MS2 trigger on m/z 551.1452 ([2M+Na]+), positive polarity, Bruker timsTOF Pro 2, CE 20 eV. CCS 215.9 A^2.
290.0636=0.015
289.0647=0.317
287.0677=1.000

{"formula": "C12H13ClN4O"}
